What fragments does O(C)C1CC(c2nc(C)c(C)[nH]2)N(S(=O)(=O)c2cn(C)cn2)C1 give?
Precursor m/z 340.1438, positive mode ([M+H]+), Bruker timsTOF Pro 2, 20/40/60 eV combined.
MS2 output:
73.0527; I=51 / 81.0453; I=39 / 83.0610; I=37 / 95.0611; I=36 / 97.0767; I=38 / 122.0716; I=46 / 123.0920; I=526 / 125.0714; I=148 / 129.0123; I=57 / 135.0922; I=71 / 145.0071; I=50 / 147.0920; I=174 / 151.0871; I=57 / 244.0756; I=30 / 308.1184; I=37 / 340.1446; I=999
Ion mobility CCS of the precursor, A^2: 176.6
